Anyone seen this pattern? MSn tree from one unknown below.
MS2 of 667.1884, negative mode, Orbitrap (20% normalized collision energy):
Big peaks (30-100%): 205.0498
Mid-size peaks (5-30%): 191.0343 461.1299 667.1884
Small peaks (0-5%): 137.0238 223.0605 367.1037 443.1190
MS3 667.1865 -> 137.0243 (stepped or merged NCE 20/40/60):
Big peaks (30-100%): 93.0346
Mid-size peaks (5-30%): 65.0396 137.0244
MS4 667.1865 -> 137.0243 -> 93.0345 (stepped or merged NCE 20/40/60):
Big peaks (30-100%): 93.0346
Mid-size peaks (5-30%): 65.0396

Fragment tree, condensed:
C30H35O17- -(C23H30O14)-> C7H5O3- -(CO2)-> C6H5O-
Q: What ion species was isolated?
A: [M-H]-
Q: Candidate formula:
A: C30H36O17
Q: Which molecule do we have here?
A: Tenuifoliside B
Q: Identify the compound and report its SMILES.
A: COc1cc(C=CC(=O)OC2C(O)C(CO)OC2(CO)OC2OC(COC(=O)c3ccc(O)cc3)C(O)C(O)C2O)cc(OC)c1O
Q: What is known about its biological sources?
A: Polygala tenuifolia, Polygala sibirica and 1 more
